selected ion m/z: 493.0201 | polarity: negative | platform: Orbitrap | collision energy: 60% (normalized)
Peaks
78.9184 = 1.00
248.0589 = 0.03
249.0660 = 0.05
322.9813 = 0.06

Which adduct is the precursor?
[M-H]-
Predicted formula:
C24H16BrFN2O4
Peak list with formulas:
249.0660 C15H9N2O2-, 78.9184 Br-
Informative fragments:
78.9184 = bromide
Please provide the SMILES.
O=C(O)Cc1ccc2oc(-c3ccc(NC(=O)C=Cc4ccc(Br)cc4)c(F)c3)nc2c1
